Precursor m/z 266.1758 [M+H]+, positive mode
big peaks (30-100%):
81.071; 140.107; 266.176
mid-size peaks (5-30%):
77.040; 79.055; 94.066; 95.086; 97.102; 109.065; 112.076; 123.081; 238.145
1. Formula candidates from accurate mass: C12H24FNO4 (-1.6 ppm), C15H23NO3 (+2.8 ppm), C13H25F2NS (+3.6 ppm), C10H24ClN5O (+6.0 ppm), C13H20FN5 (-6.6 ppm); 9 CHNOPSFCl formulas within 10 ppm
2. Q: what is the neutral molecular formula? C15H23NO3
3. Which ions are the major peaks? 140.107 C8H14NO+; 123.081 C8H11O+; 95.086 C7H11+; 81.071 C6H9+; 79.055 C6H7+
4. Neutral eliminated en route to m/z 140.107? C7H10O2
5. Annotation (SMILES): C=CCC1(C(=O)NC2CCC(C(=O)O)CC2)CCC1
6. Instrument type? Bruker timsTOF Pro 2
7. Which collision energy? 20/40/60 eV combined
8. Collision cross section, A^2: 166.1
